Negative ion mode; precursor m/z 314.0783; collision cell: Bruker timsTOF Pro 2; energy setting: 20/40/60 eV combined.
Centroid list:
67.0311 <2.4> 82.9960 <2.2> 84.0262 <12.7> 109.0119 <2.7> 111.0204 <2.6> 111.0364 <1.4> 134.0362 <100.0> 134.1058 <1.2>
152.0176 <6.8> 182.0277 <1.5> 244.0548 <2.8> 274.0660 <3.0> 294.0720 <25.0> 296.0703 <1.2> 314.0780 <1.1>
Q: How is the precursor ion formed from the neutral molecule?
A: [M-H]-
Q: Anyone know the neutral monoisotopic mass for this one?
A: 315.0853
Q: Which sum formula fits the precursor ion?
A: C13H14F2N3O2S-
Q: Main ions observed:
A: 294.0720 C13H13FN3O2S-, 274.0660 C13H12N3O2S-, 152.0176 C7H6NOS-, 134.0362 C6H4N3O-
Q: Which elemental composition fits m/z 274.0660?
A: C13H12N3O2S-
Q: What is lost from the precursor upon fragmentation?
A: FH (hydrogen fluoride) to 294.0720
Q: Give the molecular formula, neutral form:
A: C13H15F2N3O2S
Q: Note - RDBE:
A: 7
Q: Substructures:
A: amide; alcohol; thiophene; pyrazole
Q: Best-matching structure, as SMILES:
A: c1csc(C(CCO)NC(=O)c2ccnn2CC(F)F)c1
Q: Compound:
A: 1-(2,2-difluoroethyl)-N-[3-hydroxy-1-(thiophen-2-yl)propyl]-1H-pyrazole-5-carboxamide
